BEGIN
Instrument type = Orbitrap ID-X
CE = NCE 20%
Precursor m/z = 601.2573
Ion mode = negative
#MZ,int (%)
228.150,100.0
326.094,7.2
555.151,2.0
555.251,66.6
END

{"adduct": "[M+HCOO]-", "neutral_mass": "556.2598", "candidate_formulas": "C31H33FN6O3 (-1.3 ppm), C21H42FN6O6PS (-3.1 ppm), C38H36O4 (-4.1 ppm); 197 CHNOPSFCl formulas within 5 ppm", "formula": "C31H33FN6O3", "neutral_losses": "CH2O2 (formic acid from the adduct) to 555.251", "rdbe": "18", "groups": "alcohol, urea, benzene ring, pyrazole, aryl fluoride", "smiles": "Cc1ccc(-n2nc(C(C)(C)C)cc2NC(=O)NCc2cc(F)ccc2Oc2ccc3c(cnn3CCO)c2)cc1", "name": "Pexmetinib"}
